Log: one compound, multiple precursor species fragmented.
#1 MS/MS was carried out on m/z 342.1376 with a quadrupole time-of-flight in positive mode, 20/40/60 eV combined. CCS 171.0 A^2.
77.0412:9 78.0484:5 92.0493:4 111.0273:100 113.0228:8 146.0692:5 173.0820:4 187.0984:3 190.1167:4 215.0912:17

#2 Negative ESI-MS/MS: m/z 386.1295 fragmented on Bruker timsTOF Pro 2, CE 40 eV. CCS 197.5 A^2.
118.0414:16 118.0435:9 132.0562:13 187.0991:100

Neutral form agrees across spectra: 341.1303 from 342.1376 as [M+H]+; 341.1313 from 386.1295 as [M+HCOO]-.
Question: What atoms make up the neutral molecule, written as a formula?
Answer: C17H19N5OS
Question: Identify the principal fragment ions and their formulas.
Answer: from the [M+HCOO]- precursor, 187.0991 C10H11N4-; 132.0562 C7H6N3-; 118.0414 C6H4N3-
Question: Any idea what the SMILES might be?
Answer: C(#N)c1ccnc(N2CCN(C(=O)NCc3sccc3C)CC2)c1
